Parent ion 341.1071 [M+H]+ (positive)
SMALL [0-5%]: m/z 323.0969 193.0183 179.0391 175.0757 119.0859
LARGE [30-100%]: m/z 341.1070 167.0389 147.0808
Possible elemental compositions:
C17H16N4O2S (+1.3 ppm), C16H18ClFN2O3 (+2.4 ppm), C13H16N4O7 (-6.1 ppm), C14H20N4O2S2 (-8.7 ppm); 88 CHNOPSFCl formulas within 10 ppm
Assigned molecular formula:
C17H16N4O2S
Name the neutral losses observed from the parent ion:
H2O (water) to 323.0969
Detected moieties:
amide, nitrile, thioether, benzene ring, imidazole
What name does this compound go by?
N-{5-cyano-2H,3H-imidazo[2,1-b][1,3]thiazol-6-yl}-5,6-dimethyl-2,3-dihydro-1-benzofuran-3-carboxamide
Can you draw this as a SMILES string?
Cc1cc2c(cc1C)C(C(=O)Nc1nc3n(c1C#N)CCS3)CO2
Instrument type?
Bruker timsTOF Pro 2
Collision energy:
20 eV
Collision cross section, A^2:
183.1
